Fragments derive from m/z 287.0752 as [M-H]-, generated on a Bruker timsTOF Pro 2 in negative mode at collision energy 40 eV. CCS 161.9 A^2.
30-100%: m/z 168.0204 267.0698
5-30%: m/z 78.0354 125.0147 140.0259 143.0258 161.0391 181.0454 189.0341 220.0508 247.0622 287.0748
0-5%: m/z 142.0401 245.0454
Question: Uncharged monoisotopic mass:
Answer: 288.0823
Question: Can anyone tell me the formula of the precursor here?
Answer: C14H9F2N4O-
Question: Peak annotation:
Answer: 267.0698 C14H8FN4O-; 247.0622 C14H7N4O-; 220.0508 C13H6N3O-; 168.0204 C9H2N3O-; 143.0258 C8H3N2O-; 140.0259 C8H2N3-; 125.0147 C8HN2-; 78.0354 C5H4N-
Question: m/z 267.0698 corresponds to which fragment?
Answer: C14H8FN4O-
Question: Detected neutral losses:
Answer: FH (hydrogen fluoride) to 267.0698
Question: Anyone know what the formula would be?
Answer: C14H10F2N4O
Question: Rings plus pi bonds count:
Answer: 11
Question: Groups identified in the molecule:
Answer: amide, benzene ring, pyridine, imidazole
Question: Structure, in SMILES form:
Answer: O=C(Nc1ccc2[nH]c(C(F)F)nc2c1)c1cccnc1
